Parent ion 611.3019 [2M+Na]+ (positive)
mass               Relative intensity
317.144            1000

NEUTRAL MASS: 294.1555
FORMULA: C13H21F3N2O2
INSTRUMENT: Bruker timsTOF Pro 2
COLLISION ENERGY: 60 eV
CCS: 227.0
